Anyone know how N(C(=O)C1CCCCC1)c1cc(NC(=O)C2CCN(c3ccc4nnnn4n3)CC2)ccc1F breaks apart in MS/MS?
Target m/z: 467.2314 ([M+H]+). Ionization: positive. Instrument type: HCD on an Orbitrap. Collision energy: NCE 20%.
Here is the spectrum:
intense [over 30%] at m/z 120.080 147.091 175.086 237.140 357.158 411.219.
moderate [5 to 30%] at m/z 300.150 467.231.
